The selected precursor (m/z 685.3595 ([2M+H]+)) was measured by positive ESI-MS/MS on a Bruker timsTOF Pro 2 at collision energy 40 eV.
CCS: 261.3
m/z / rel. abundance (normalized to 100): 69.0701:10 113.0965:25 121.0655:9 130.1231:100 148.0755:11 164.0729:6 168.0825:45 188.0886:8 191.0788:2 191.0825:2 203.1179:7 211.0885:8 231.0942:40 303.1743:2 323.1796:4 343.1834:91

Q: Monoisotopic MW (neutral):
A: 342.1755
Q: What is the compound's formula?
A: C17H24F2N2O3
Q: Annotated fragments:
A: 231.0942 C10H13F2N2O2+; 203.1179 C12H15N2O+; 188.0886 C9H12F2NO+; 168.0825 C9H11FNO+; 148.0755 C9H10NO+; 130.1231 C7H16NO+; 113.0965 C7H13O+; 69.0701 C5H9+
Q: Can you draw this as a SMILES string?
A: C1(C)CC(NC(=O)NCCc2ccccc2OC(F)F)CC(C)O1
Q: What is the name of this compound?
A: 1-{2-[2-(difluoromethoxy)phenyl]ethyl}-3-(2,6-dimethyloxan-4-yl)urea
